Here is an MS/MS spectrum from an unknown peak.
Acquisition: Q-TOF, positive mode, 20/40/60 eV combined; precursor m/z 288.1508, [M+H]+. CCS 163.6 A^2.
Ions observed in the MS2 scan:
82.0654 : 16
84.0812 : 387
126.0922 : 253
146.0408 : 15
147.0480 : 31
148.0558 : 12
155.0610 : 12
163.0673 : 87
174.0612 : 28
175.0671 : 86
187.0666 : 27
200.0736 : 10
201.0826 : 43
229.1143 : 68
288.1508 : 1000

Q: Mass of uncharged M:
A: 287.1434
Q: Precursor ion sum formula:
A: C16H19FN3O+
Q: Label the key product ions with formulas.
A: 229.1143 C14H14FN2+, 201.0826 C12H10FN2+, 175.0671 C10H8FN2+, 163.0673 C9H8FN2+, 147.0480 C9H6FN+, 126.0922 C7H12NO+, 84.0812 C5H10N+
Q: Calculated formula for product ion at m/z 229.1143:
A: C14H14FN2+
Q: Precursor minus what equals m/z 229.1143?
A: C2H5NO
Q: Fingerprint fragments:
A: 84.0812 = tetrahydropyridinium (piperidine type)
Q: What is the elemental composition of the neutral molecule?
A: C16H18FN3O
Q: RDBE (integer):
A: 9
Q: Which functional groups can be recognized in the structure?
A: amide, aniline nitrogen, benzene ring, pyridine, piperidine, aryl fluoride
Q: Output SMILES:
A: CC(=O)NC1CCCN(c2ccnc3cc(F)ccc23)C1
